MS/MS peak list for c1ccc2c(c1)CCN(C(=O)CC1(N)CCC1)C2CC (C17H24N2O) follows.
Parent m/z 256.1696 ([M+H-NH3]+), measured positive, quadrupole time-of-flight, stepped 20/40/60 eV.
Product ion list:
    91.0542;42 "C7H7+"
    105.0696;21 "C8H9+"
    115.0546;36 "C9H7+"
    117.0700;76 "C9H9+"
    128.0617;14 "C10H8+"
    129.0701;14 "C10H9+"
    130.0779;15 "C10H10+"
    132.0812;15 "C9H10N+"
    145.1015;57 "C11H13+"
    160.1128;12 "C11H14N+"
    188.1072;100 "C12H14NO+"
    256.1694;55 "C17H22NO+"
